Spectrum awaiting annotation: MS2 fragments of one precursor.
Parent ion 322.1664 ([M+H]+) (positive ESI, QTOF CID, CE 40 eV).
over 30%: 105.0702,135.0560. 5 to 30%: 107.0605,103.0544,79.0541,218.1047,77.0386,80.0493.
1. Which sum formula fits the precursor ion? C18H20N5O+
2. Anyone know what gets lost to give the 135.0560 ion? C11H13N3
3. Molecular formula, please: C18H19N5O
4. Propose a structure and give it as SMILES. CC(c1ccccc1)n1cc(NC(=O)c2c[nH]nc2C2CC2)cn1
